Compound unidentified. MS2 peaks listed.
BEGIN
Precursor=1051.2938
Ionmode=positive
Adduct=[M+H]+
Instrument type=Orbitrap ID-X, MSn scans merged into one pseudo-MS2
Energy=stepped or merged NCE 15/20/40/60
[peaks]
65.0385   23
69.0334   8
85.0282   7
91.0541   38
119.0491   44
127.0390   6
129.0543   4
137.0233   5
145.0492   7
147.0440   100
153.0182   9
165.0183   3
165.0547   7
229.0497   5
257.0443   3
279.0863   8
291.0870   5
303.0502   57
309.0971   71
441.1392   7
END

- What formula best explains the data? C47H54O27
- Give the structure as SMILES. CC1OC(OCC2OC(Oc3c(-c4ccc(O)c(O)c4)oc4cc(O)cc(O)c4c3=O)C(OC(=O)C=Cc3ccc(O)cc3)C(OC3OCC(O)C(O)C3O)C2O)C(O)C(OC2OC(CO)C(O)C(O)C2O)C1O
- Compound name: Camelliquercetiside A
- Taxonomic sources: Camellia sinensis
